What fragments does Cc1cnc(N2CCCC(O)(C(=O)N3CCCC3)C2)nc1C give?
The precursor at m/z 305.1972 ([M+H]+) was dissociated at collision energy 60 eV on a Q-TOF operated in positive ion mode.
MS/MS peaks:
80.0499[0.07]
82.0655[0.03]
94.0655[0.06]
107.0610[0.22]
108.0810[0.03]
109.0768[0.08]
123.0797[0.03]
124.0874[0.05]
125.0716[0.04]
135.0927[0.03]
136.0873[1.00]
148.0877[0.25]
150.1030[0.54]
162.1032[0.04]
176.1190[0.10]
178.0986[0.10]
186.1032[0.03]
188.1193[0.18]
206.1292[0.14]
216.1135[0.04]
Collision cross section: 170.2
